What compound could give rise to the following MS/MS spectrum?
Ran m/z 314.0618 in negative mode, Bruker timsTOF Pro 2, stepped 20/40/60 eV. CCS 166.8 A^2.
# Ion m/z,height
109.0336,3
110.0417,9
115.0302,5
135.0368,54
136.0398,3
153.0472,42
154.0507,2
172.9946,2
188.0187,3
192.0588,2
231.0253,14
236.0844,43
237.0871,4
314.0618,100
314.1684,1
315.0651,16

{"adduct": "[M-H]-", "fragments": "236.0844 C11H11FN3O2-, 231.0253 C8H8FN2O3S-, 188.0187 C7H7FNO2S-, 153.0472 C7H6FN2O-, 135.0368 C7H4FN2-, 110.0417 C6H5FN-", "formula": "C12H14FN3O4S", "rdbe": "7", "groups": "amide; lactam; aniline nitrogen; sulfonamide; benzene ring; aryl fluoride", "name": "5-fluoro-2-methanesulfonamido-N-(5-oxopyrrolidin-3-yl)benzamide", "smiles": "CS(=O)(=O)Nc1ccc(F)cc1C(=O)NC1CNC(=O)C1"}
